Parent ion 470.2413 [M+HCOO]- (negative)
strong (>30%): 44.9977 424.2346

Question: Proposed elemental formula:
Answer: C23H31N5O3
Question: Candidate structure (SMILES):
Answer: CCCNc1cc(N2CCC(CCC(=O)Nc3ccc4c(c3)OCCO4)CC2)ncn1
Question: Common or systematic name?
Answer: N-(2,3-dihydro-1,4-benzodioxin-6-yl)-3-{1-[6-(propylamino)pyrimidin-4-yl]piperidin-4-yl}propanamide
Question: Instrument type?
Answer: Orbitrap ID-X
Question: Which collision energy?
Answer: NCE 20%
